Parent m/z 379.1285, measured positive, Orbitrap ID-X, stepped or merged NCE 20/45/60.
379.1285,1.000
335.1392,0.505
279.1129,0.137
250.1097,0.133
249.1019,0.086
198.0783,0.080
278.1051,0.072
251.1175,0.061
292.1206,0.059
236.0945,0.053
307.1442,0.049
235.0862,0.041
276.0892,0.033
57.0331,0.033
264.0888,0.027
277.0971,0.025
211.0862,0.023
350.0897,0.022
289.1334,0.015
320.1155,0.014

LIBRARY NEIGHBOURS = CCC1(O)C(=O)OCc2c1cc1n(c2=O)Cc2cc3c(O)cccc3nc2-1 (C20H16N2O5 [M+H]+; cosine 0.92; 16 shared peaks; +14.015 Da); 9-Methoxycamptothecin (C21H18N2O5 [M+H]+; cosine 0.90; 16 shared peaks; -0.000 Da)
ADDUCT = [M+H]+
NEUTRAL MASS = 378.1216
FORMULA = C21H18N2O5
PRECURSOR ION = C21H19N2O5+
CLASS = Alkaloids and derivatives > Camptothecins
NP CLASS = Alkaloids / Tryptophan alkaloids
SMILES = C1(O)(CC)C(=O)OCc2c1cc1n(c2=O)Cc2cc3cc(OC)ccc3nc2-1
NAME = 10-Methoxycamptothecin
REPORTED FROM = Nicotiana tabacum, Camptotheca acuminata
